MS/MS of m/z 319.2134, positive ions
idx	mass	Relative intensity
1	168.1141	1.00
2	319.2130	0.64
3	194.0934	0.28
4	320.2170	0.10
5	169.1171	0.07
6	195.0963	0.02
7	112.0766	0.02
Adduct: [M+H]+
Formula: C17H26N4O2
Fragments: 194.0934 C9H12N3O2+, 168.1141 C8H14N3O+
Groups: urea; piperidine
Smiles: Cc1noc(C2CCN(C(=O)NCC34CCC(CC3)C4)CC2)n1
Name: N-({bicyclo[2.2.1]heptan-1-yl}methyl)-4-(3-methyl-1,2,4-oxadiazol-5-yl)piperidine-1-carboxamide
Instrument: Bruker timsTOF Pro 2
Collision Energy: 20 eV
Ccs: 178.7
